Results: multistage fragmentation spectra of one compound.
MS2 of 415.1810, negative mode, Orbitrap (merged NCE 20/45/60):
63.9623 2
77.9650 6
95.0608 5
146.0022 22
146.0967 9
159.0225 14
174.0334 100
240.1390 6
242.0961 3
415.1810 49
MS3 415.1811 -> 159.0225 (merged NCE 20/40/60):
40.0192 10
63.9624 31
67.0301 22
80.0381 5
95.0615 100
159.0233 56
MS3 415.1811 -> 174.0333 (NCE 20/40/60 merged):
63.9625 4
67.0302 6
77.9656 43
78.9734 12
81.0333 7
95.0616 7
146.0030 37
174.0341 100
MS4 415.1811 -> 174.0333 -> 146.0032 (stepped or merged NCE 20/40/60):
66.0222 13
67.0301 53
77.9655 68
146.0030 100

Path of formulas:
C21H27N4O3S- -(C16H20N2O)-> C5H7N2O2S-
C21H27N4O3S- -(C16H19NO)-> C5H8N3O2S- -(C2H4)-> C3H4N3O2S-
1. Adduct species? [M-H]-
2. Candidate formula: C21H28N4O3S
3. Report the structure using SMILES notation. CCn1cnc(S(=O)(=O)N2CCC(C(=O)Nc3cccc4c3CCCC4)CC2)c1
